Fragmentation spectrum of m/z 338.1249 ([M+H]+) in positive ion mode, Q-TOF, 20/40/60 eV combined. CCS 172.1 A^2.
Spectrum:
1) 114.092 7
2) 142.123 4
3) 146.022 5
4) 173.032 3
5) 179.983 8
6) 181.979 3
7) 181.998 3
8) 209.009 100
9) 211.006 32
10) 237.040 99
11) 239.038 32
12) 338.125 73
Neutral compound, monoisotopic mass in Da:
337.1169
Any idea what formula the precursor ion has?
C14H20ClF3N3O+
Label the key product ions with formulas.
237.040 C9H9ClF3N2+; 209.009 C7H5ClF3N2+; 179.983 C6H2ClF3N+; 146.022 C6H3F3N+; 114.092 C6H12NO+
Propose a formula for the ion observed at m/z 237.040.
C9H9ClF3N2+
Identify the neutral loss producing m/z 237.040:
C5H11NO
Provide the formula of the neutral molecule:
C14H19ClF3N3O
How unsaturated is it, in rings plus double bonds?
5
Please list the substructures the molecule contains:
alcohol; tertiary amine; aniline nitrogen; pyridine; piperidine; trifluoromethyl; aryl chloride
Translate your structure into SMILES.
C1CC(O)CCN1CCCNc1ncc(C(F)(F)F)cc1Cl
